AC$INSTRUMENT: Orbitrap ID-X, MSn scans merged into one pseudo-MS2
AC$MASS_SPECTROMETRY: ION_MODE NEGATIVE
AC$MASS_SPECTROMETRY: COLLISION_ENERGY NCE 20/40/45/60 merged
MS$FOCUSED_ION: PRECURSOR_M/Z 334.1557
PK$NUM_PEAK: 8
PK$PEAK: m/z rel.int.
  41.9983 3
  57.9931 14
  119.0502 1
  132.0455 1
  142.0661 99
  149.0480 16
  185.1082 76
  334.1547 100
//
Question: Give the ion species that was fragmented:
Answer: [M-H]-
Question: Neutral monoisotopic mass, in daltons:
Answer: 335.1634
Question: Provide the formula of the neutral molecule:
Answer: C20H21N3O2
Question: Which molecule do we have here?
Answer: Tubastatin A
Question: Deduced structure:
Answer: CN1CCc2c(c3ccccc3n2Cc2ccc(C(=O)NO)cc2)C1
